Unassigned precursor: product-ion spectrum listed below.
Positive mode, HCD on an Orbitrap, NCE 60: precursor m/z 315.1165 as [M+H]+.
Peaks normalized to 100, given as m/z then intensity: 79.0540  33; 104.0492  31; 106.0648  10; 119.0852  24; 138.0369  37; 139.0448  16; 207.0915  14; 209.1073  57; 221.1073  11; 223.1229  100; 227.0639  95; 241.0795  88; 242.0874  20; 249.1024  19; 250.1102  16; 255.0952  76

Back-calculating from [M+H]+, 315.1165 - 1.0073 yields a neutral mass of 314.1092 Da.
Of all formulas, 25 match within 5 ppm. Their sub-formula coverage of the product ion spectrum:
C8H20FN6O2PS +0.7 ppm, 95%
C17H18N2O2S +1.0 ppm, 100%
C16H20ClFO3 +2.3 ppm, 52%
C15H20FO4P +2.9 ppm, 52%
C9H22N4O4S2 +3.1 ppm, 77%
Formula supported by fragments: C17H18N2O2S, +1.0 ppm, RDBE 10.
Assigned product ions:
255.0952 C15H15N2S+, loss of C2H4O2
242.0874 C14H14N2S+, loss of C3H5O2
241.0795 C14H13N2S+, loss of C3H6O2
227.0639 C13H11N2S+, loss of C4H8O2
209.1073 C14H13N2+, loss of C3H6O2S
207.0915 C14H11N2+, loss of C3H8O2S
79.0540 C6H7+, loss of C11H12N2O2S
Pieces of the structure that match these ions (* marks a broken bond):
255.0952 *CSc1nc(-c2ccccc2)nc2c1CCCC2
242.0874 *Sc1nc(-c2ccccc2)nc2c1CCCC2
241.0795 *Sc1nc(-c2ccccc2)nc2c1CCCC2
209.1073 *c1nc(-c2ccccc2)nc2c1CCCC2
Final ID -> COC(=O)CSc1nc(-c2ccccc2)nc2c1CCCC2 | C17H18N2O2S
